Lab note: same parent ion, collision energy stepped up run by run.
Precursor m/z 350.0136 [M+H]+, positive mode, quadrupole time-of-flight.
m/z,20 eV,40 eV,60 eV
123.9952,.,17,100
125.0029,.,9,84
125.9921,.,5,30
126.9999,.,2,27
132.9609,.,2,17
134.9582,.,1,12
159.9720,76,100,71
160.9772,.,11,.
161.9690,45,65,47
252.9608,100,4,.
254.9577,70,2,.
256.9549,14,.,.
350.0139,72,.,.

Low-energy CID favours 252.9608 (C7H7Cl2N2O2S+), whereas high-energy CID favours 123.9952 (C6H3ClN+).
formula: C12H13Cl2N3O3S
smiles: Cc1noc(C)c1S(=O)(=O)N(C)Cc1ncc(Cl)cc1Cl
